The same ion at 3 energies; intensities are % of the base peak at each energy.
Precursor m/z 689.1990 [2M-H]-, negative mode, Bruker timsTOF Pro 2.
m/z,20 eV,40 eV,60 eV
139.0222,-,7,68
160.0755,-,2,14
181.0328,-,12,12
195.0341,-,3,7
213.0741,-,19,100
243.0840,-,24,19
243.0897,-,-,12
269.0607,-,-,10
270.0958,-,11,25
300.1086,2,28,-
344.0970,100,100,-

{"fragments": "344.0970 C18H18NO4S-, 270.0958 C16H16NOS-, 181.0328 C9H9O2S-, 160.0755 C10H10NO-, 139.0222 C7H7OS-", "formula": "C18H19NO4S", "smiles": "O=C(O)CN(Cc1ccc(C)cc1)C(=O)c1cc2c(s1)CCOC2", "name": "2-{N-[(4-methylphenyl)methyl]-1-{4H,6H,7H-thieno[3,2-c]pyran-2-yl}formamido}acetic acid"}
